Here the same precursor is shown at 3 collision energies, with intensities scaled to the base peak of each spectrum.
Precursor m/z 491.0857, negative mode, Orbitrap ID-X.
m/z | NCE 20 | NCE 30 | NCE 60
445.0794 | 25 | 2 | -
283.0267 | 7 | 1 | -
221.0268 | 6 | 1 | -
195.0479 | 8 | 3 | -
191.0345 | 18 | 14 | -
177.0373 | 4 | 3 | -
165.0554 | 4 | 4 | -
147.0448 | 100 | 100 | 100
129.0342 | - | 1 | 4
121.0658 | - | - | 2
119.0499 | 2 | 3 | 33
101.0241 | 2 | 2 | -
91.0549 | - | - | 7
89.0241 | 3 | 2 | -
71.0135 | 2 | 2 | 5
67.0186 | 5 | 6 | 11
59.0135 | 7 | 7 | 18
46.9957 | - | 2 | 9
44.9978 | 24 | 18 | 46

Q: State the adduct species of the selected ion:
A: [M+HCOO]-
Q: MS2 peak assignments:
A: 445.0794 C18H21O11S-, 191.0345 C10H7O4-, 147.0448 C9H7O2-, 119.0499 C8H7O-, 67.0186 C4H3O-, 59.0135 C2H3O2-, 44.9978 CHO2-
Q: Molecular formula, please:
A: C18H22O11S
Q: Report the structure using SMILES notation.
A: CSC(=O)OCC1=CC2OC(=O)C3=COC(OC4OC(CO)C(O)C(O)C4O)C1C32
Q: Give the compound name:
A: Paederoside
Q: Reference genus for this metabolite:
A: Paederia
